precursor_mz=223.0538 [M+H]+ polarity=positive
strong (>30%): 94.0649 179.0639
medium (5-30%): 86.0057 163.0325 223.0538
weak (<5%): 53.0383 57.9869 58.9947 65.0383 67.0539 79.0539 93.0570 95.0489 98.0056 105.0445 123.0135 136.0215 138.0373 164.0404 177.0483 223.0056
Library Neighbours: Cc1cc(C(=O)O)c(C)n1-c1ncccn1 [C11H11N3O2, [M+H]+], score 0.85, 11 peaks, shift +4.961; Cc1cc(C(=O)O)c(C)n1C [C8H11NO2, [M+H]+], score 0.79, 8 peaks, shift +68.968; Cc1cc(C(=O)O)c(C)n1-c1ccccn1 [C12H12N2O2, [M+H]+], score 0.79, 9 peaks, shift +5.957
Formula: C10H10N2O2S
Neutral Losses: CO2 (carbon dioxide) to 179.0639
Smiles: Cc1cc(C(=O)O)c(C)n1-c1nccs1
Instrument: Orbitrap ID-X
Collision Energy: merged NCE 15/20/60
